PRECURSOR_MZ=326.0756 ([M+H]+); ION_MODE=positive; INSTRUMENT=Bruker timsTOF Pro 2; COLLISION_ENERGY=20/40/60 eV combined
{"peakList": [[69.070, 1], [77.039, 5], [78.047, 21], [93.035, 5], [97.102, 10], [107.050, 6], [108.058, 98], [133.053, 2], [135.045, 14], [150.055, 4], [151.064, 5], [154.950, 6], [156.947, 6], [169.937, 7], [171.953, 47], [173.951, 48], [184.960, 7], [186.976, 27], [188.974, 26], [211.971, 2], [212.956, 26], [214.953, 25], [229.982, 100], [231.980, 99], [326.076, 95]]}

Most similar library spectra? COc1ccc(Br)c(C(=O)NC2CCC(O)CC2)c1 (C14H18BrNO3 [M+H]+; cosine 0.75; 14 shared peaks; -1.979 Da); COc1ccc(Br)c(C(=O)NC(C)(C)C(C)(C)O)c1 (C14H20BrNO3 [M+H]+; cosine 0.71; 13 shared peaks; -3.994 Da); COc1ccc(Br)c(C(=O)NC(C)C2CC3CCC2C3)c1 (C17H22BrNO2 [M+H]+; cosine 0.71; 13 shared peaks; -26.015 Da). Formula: C15H20BrNO2. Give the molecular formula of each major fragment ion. 229.982 C8H9BrNO2+; 171.953 C6H5BrO+; 108.058 C7H8O+. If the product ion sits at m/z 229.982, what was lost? C7H12. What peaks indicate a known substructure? 135.045 = methylenedioxybenzyl or methoxybenzoyl. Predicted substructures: amide; methoxy; benzene ring; aryl bromide. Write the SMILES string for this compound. COc1ccc(Br)c(C(=O)NC2CCC(C)CC2)c1.
